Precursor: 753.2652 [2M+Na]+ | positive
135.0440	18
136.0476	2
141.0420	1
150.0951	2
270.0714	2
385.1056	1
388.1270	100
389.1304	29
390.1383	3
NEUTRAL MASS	365.1376
FORMULA	C20H19N3O4
SMILES	O=C(CCCc1nc(-c2ccccc2)no1)NCc1ccc2c(c1)OCO2
INSTRUMENT	Bruker timsTOF Pro 2
COLLISION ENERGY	60 eV
CCS	257.6
